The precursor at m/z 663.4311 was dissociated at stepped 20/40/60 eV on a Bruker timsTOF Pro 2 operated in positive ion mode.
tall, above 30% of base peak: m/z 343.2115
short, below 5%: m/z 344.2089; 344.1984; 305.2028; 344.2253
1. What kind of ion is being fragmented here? [2M+Na]+
2. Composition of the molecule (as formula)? C17H28N4O2
3. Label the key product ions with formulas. 343.2115 C17H28N4NaO2+
